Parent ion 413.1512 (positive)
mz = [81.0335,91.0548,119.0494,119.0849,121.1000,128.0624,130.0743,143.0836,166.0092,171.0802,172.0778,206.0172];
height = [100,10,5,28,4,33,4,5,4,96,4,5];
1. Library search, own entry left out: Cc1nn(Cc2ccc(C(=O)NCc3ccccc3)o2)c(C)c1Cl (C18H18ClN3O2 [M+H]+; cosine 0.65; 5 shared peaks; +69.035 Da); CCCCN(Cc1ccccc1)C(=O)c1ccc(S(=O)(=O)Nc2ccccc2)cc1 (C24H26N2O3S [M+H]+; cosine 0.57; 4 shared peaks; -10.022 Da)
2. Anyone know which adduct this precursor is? [M+Na]+
3. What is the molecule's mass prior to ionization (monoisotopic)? 390.1613
4. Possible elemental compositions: C20H26N2O4S (+1.7 ppm), C14H29Cl2FN4O3 (+4.9 ppm), C15H26F4N2O3S (+5.0 ppm); 117 CHNOPSFCl formulas within 10 ppm
5. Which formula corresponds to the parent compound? C20H26N2O4S
6. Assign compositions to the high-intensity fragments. 171.0802 C12H11O+, 128.0624 C10H8+, 81.0335 C5H5O+
7. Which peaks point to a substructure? 91.0548 = benzyl/tropylium
8. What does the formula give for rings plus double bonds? 9
9. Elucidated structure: Cc1ccc(C2C(C)CCCN2C(=O)c2ccc(CNS(C)(=O)=O)o2)cc1
10. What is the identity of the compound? N-({5-[3-methyl-2-(4-methylphenyl)piperidine-1-carbonyl]furan-2-yl}methyl)methanesulfonamide
11. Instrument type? Bruker timsTOF Pro 2
12. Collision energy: 60 eV
13. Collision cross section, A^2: 200.8
